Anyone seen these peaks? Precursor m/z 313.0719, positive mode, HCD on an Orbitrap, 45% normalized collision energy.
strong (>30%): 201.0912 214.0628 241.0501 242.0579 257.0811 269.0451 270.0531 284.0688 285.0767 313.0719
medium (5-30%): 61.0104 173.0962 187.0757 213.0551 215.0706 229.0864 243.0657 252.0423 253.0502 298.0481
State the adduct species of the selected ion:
[M+H]+
Monoisotopic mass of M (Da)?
312.0634
From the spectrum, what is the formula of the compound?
C17H12O6
Product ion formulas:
285.0767 C16H13O5+, 270.0531 C15H10O5+, 269.0451 C15H9O5+
Chemical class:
Furanocoumarins
Proper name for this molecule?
AFLATOXIN B1
What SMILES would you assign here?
c12c(c3c(OC)cc4c(c3oc1=O)C1C=COC1O4)CCC2=O
Literature-reported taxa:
Homo sapiens
